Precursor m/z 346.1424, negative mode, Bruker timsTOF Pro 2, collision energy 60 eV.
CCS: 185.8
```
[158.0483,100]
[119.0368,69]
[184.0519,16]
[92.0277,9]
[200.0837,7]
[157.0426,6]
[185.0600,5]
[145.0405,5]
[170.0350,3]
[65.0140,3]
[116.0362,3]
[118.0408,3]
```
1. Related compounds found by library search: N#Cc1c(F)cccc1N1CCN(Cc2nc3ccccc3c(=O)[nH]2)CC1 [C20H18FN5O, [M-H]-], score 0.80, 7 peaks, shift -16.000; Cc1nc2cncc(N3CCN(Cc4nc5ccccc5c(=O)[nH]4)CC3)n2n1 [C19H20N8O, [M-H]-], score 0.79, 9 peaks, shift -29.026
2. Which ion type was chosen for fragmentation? [M-H]-
3. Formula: C18H17N7O
4. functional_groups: tertiary amine, nitrile, benzene ring, piperazine, pyrimidine
5. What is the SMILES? c1ccc2c(=O)[nH]c(CN3CCN(c4nccnc4C#N)CC3)nc2c1
6. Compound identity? 3-{4-[(4-oxo-3,4-dihydroquinazolin-2-yl)methyl]piperazin-1-yl}pyrazine-2-carbonitrile
